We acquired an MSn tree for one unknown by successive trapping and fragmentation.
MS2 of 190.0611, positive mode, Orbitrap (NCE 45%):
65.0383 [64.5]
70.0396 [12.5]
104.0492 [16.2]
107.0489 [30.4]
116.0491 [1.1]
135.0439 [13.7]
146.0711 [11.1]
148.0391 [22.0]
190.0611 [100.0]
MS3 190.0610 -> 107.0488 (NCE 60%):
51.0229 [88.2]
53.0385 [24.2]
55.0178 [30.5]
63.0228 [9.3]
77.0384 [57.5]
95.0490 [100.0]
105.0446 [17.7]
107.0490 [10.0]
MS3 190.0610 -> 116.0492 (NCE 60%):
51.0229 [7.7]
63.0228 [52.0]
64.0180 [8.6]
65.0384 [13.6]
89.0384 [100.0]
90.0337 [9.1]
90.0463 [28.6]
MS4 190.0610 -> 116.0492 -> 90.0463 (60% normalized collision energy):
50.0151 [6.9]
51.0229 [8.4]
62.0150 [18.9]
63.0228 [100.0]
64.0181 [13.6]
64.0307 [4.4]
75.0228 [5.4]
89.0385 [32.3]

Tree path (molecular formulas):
C9H8N3O2+ -(C2HN3O)-> C7H7O+
What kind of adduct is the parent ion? [M+H]+. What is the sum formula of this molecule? C9H7N3O2. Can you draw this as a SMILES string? c1nncn1-c1ccc(C(=O)O)cc1. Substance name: 4-(4H-1,2,4-triazol-4-yl)benzoic acid.
